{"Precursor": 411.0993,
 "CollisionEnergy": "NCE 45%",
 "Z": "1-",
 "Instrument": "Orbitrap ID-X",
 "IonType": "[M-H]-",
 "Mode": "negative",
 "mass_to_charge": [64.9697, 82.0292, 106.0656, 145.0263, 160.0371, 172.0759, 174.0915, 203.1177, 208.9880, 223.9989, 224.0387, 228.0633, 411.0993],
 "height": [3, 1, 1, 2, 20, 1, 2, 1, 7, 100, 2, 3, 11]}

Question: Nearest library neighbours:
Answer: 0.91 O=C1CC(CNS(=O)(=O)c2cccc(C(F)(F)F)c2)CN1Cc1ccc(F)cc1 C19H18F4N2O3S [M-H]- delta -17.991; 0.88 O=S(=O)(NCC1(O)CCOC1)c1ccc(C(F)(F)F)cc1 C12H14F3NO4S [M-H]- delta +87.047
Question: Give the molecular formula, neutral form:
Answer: C19H19F3N2O3S
Question: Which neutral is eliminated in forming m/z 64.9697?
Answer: C19H17F3N2O
Question: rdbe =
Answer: 10
Question: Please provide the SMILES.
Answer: S(=O)(=O)(NCC1CC(=O)N(c2ccc(C)cc2)C1)c1cccc(C(F)(F)F)c1
